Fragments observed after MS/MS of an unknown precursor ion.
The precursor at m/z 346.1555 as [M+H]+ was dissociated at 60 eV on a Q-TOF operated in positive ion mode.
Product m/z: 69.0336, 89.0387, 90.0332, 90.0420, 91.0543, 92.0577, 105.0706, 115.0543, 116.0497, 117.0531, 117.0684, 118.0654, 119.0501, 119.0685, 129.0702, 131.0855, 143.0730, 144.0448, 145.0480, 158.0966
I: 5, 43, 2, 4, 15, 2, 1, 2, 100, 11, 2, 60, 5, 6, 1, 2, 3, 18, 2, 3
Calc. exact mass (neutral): 345.1477
Looking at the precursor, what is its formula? C21H20N3O2+
Fragment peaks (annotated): 144.0448 C9H6NO+, 118.0654 C8H8N+, 116.0497 C8H6N+, 91.0543 C7H7+, 89.0387 C7H5+
Single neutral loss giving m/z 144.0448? C12H14N2O
Top-ranked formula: C21H19N3O2
Can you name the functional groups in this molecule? amide, nitrile, benzene ring
Structure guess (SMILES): Cc1ccc(-c2nc(CCNC(=O)c3cc(C#N)ccc3C)co2)cc1
